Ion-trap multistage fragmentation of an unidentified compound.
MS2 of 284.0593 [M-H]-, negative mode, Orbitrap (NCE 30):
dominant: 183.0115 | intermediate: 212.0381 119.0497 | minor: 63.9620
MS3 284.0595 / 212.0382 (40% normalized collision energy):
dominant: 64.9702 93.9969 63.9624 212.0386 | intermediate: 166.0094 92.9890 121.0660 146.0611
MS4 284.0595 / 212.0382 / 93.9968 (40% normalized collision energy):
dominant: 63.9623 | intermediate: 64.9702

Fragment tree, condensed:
C12H14NO5S-, minus C3H4O2 gives C9H10NO3S-, minus C8H6O gives CH4NO2S-
Q: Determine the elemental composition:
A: C12H15NO5S
Q: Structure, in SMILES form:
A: CC(C(=O)O)N(C)S(=O)(=O)c1ccc2c(c1)CCO2
